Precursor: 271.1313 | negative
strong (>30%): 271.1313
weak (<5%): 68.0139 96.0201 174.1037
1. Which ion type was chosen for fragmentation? [M-H]-
2. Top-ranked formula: C13H16N6O
3. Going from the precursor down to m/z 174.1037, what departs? C3H3N3O
4. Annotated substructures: pyrimidine
5. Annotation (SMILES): O=c1[nH]nc(CNc2nc(C3CC3)nc3c2CCC3)[nH]1
6. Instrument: Orbitrap ID-X
7. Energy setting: NCE 20%
